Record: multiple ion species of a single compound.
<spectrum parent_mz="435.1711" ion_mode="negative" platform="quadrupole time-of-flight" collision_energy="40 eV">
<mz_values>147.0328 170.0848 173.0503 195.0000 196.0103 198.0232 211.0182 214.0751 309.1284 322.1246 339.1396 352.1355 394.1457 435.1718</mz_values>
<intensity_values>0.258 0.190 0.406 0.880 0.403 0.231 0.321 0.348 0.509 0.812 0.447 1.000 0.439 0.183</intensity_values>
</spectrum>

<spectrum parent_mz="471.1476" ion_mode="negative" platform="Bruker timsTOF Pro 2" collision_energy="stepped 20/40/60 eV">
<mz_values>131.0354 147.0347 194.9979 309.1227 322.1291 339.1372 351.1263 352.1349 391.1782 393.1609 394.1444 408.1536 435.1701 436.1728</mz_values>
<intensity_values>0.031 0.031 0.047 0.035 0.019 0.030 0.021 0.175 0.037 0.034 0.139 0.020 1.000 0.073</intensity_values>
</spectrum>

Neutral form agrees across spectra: 436.1784 from 435.1711 as [M-H]-; 436.1782 from 471.1476 as [M+Cl]-.
Neutral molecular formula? C20H28N4O5S
MS2 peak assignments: from the [M-H]- precursor, 394.1457 C18H24N3O5S-; 352.1355 C16H22N3O4S-; 322.1246 C15H20N3O3S-; 309.1284 C15H21N2O3S-; 211.0182 C8H7N2O3S-
Can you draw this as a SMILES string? CCC(CO)N1CCN(S(=O)(=O)c2cccc(C(=O)Nc3c(C)noc3C)c2)CC1
